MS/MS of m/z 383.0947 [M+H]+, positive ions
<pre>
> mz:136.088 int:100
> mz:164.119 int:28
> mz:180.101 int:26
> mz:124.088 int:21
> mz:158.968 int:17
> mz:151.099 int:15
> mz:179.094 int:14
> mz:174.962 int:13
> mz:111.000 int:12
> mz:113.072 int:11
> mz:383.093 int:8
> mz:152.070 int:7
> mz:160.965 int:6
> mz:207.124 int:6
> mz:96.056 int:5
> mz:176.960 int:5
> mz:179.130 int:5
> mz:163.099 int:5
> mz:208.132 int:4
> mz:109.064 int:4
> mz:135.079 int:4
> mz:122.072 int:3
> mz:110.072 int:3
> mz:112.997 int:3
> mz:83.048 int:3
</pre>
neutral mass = 382.0866
candidate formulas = C16H19ClN4O3S (+2.1 ppm), C15H19N4O4PS (+2.5 ppm), C11H19ClF4N4O2S (+5.5 ppm), C17H19F5S2 (+6.8 ppm), C18H22O5S2 (-9.0 ppm); 186 CHNOPSFCl formulas within 10 ppm
formula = C16H19ClN4O3S
fragments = 179.094 C8H11N4O+; 158.968 C6H4ClOS+; 151.099 C7H11N4+; 136.088 C7H10N3+; 124.088 C6H10N3+
rdbe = 9
smiles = CCn1nccc1N1CCCC(NS(=O)(=O)c2ccc(Cl)cc2)C1=O
instrument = Bruker timsTOF Pro 2
collision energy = 40 eV
ccs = 187.8
